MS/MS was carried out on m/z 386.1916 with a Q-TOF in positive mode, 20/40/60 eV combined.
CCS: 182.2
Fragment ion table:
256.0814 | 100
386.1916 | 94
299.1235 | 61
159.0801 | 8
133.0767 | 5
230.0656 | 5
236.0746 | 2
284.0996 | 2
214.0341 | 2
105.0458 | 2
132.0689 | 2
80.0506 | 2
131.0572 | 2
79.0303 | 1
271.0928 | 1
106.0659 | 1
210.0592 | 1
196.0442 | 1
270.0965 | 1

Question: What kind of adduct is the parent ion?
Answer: [M+H]+
Question: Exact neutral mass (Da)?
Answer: 385.1838
Question: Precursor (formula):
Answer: C16H23F3N7O+
Question: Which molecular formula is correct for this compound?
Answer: C16H22F3N7O
Question: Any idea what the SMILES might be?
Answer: CC(C)NC(=O)CN1CCCN(c2ccc3nnc(C(F)(F)F)n3n2)CC1
